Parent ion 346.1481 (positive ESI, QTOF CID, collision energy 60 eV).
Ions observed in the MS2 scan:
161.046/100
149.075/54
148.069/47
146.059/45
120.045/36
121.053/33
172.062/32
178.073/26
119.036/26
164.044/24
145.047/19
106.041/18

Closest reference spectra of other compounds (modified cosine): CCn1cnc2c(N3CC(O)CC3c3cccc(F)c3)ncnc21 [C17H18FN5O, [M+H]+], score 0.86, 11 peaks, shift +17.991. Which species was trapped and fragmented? [M+H]+. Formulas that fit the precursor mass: C17H17F2N5O (+2.0 ppm), C11H28ClN5OS2 (-4.5 ppm), C10H20N9O3P (-5.4 ppm), C12H28NO6PS (+9.6 ppm); 57 CHNOPSFCl formulas within 10 ppm. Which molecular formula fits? C17H17F2N5O. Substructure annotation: alcohol, benzene ring, pyrrolidine, imidazole, pyrimidine, aryl fluoride. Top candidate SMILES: CCn1cnc2c(N3CC(O)CC3c3ccc(F)c(F)c3)ncnc21.
